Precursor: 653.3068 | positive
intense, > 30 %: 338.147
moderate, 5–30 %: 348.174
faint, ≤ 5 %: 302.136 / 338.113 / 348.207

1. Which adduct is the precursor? [2M+Na]+
2. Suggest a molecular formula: C17H21N3O3
3. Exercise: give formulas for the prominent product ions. 338.147 C17H21N3NaO3+
4. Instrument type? Bruker timsTOF Pro 2
5. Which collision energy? 40 eV
6. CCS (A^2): 237.3
